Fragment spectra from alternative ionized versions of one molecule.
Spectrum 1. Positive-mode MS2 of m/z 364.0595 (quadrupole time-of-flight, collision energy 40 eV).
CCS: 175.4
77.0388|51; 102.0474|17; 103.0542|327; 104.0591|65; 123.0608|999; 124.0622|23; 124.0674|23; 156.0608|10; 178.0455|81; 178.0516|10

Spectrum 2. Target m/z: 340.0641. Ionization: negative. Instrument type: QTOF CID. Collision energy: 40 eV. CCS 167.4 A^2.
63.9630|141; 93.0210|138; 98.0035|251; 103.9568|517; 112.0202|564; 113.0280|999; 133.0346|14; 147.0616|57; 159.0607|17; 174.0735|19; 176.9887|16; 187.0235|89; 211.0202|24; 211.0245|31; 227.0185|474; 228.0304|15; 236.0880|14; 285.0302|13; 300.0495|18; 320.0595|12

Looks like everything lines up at 341.0703 from 364.0595 as [M+Na]+; 341.0714 from 340.0641 as [M-H]- neutral.
1. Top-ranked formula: C13H15F4NO3S
2. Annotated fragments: from the [M+Na]+ precursor, 178.0455 C5H8F3NNaO+, 123.0608 C8H8F+, 103.0542 C8H7+, 77.0388 C6H5+
3. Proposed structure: CC(c1ccc(F)cc1)S(=O)(=O)CC(=O)N(C)CC(F)(F)F
4. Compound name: 2-[1-(4-fluorophenyl)ethanesulfonyl]-N-methyl-N-(2,2,2-trifluoroethyl)acetamide
